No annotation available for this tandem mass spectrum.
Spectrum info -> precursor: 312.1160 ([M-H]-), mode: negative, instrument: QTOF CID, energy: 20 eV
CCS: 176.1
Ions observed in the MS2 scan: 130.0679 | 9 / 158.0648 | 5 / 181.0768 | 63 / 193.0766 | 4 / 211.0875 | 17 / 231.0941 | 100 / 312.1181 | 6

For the [M-H]- case the neutral comes to 312.1160 + 1.0073 = 313.1233 Da.
formula_candidates=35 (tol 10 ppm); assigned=C17H16FN3O2; error=+2.0 ppm; rdbe=11
Fragments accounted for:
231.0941 C13H12FN2O-, loss of C4H3NO
211.0875 C13H11N2O-, loss of C4H4FNO
193.0766 C13H9N2-, loss of C4H6FNO2
181.0768 C12H9N2-, loss of C5H6FNO2
Fragment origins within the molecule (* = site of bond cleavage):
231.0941 *C1CCOC1c1cnn(-c2ccccc2F)c1
211.0875 *c1ccccc1-n1cc(C2OCCC2*)cn1
This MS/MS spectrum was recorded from C#CCNC(=O)C1CCOC1c1cnn(-c2ccccc2F)c1, which has the formula C17H16FN3O2.
Isomers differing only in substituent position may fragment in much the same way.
